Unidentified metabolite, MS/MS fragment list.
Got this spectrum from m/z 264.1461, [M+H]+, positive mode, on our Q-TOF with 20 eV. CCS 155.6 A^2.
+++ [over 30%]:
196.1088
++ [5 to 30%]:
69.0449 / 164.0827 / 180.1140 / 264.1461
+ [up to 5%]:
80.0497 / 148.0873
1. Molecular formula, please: C12H17N5O2
2. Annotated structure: COC1CC(c2ncc[nH]2)N(Cc2nc(C)no2)C1
